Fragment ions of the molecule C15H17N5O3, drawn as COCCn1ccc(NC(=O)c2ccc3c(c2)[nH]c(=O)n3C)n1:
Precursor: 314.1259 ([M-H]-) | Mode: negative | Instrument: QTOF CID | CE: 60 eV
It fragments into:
[94.041, 8]  [104.038, 3]  [108.020, 3]  [131.025, 12]  [132.032, 100]  [145.040, 3]  [146.049, 50]  [147.056, 31]  [157.028, 4]  [172.051, 8]  [211.063, 4]  [227.057, 2]  [253.060, 4]  [254.068, 2]
